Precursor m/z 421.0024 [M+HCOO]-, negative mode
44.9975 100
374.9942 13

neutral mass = 376.0032
formula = C11H13IN4O3
neutral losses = CH2O2 (formic acid from the adduct) to 374.9942
smiles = Nc1ncnc2c1c(I)cn2C1CC(O)C(CO)O1
instrument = Orbitrap ID-X
collision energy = NCE 15
